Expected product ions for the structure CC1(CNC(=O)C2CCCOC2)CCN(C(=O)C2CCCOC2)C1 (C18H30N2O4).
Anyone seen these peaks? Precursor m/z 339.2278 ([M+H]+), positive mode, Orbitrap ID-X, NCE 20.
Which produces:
**strong, 30-100%** 339.2267 [C18H31N2O4+]
**medium, 5-30%** 163.0859 [C9H11N2O+], 209.1644 [C12H21N2O+], 227.1754 [C12H23N2O2+]
